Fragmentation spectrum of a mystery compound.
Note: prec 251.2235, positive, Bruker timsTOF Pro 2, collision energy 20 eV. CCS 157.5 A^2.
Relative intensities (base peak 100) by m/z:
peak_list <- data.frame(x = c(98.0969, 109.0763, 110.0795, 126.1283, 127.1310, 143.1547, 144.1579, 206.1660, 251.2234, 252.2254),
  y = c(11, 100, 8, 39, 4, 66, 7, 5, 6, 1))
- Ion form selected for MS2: [M+H]+
- Molecular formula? C14H26N4
- Best-matching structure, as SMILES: c1(CNCC2(N(C)C)CCCC2)c(C)n[nH]c1C
